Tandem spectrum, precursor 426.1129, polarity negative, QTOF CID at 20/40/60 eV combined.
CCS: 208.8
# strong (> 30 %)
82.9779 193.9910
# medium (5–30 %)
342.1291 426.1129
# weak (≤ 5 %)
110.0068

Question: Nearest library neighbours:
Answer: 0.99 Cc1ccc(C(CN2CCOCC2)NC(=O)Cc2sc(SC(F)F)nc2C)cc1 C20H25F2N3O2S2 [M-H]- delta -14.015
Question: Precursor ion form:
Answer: [M-H]-
Question: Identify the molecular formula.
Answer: C19H23F2N3O2S2
Question: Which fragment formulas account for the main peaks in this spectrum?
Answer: 342.1291 C18H20N3O2S-, 193.9910 C6H6F2NS2-, 82.9779 CHF2S-
Question: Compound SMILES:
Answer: Cc1nc(SC(F)F)sc1CC(=O)NC(CN1CCOCC1)c1ccccc1
